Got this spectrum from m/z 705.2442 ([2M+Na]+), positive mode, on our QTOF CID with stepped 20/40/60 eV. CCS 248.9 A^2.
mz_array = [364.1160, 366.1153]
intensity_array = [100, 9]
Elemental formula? C14H22F3NO3S. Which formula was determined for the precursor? C28H44F6N2NaO6S2+.
